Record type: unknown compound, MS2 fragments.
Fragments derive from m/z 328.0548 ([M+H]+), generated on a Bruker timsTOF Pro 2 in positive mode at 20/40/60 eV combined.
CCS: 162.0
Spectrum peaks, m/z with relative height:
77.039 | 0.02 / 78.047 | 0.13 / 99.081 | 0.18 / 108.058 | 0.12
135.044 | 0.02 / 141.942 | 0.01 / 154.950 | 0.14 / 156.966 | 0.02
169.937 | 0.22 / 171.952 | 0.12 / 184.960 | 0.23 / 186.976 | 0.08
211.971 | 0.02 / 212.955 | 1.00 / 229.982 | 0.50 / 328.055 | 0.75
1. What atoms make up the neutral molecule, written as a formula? C14H18BrNO3
2. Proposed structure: COc1ccc(Br)c(C(=O)NC2(C)CCCOC2)c1
3. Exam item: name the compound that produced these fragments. 2-bromo-5-methoxy-N-(3-methyloxan-3-yl)benzamide
